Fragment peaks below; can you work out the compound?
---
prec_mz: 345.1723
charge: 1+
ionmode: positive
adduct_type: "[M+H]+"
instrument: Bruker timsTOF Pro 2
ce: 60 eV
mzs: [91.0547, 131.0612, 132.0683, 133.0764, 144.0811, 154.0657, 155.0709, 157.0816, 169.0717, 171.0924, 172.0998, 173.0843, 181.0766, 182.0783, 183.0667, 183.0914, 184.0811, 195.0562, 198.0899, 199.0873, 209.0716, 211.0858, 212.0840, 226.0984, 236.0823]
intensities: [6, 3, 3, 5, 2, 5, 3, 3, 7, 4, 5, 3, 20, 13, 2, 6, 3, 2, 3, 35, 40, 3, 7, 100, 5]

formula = C21H20N4O
smiles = Cc1ncncc1C(=O)N1CCN(Cc2ccccc2)c2ccccc21
name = 1-benzyl-4-(4-methylpyrimidine-5-carbonyl)-1,2,3,4-tetrahydroquinoxaline
